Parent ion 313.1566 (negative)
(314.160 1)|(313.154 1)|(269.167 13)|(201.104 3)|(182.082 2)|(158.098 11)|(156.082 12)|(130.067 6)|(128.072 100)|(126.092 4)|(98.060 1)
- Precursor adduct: [M-H]-
- State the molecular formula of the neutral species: C18H22N2O3
- Peak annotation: 269.167 C17H21N2O-, 158.098 C11H12N-, 156.082 C11H10N-, 130.067 C9H8N-, 128.072 C6H10NO2-
- Which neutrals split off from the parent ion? CO2 (carbon dioxide) to 269.167
- Substructures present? carboxylic acid, amide, benzene ring, indole, pyrrolidine
- Structure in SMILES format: CC1(C(=O)O)CCN(C(=O)CCc2c[nH]c3c(C)cccc23)C1
- Which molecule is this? 3-methyl-1-[3-(7-methyl-1H-indol-3-yl)propanoyl]pyrrolidine-3-carboxylic acid
- MS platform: Bruker timsTOF Pro 2
- Which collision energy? 40 eV
- CCS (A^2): 169.0
